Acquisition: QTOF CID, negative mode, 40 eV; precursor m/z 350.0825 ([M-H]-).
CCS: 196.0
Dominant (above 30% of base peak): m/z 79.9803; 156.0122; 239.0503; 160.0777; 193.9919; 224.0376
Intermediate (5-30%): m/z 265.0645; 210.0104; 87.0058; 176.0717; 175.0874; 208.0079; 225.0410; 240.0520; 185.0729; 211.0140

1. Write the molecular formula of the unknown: C15H17N3O5S
2. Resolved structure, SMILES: CN1C(=O)CC(NS(=O)(=O)c2cccc(C(=O)NC3CC3)c2)C1=O
3. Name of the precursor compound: N-cyclopropyl-3-[(1-methyl-2,5-dioxopyrrolidin-3-yl)sulfamoyl]benzamide
